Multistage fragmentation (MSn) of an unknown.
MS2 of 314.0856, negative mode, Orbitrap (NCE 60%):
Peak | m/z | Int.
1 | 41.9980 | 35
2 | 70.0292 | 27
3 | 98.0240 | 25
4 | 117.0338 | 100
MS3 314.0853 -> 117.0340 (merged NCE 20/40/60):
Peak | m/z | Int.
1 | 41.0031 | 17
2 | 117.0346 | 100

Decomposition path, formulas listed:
C17H16NO3S- -(C9H11NO2S)-> C8H5O-
Adduct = [M-H]-
Formula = C17H17NO3S
Smiles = CC(O)(CNC(=O)c1cc2ccccc2o1)Cc1ccsc1
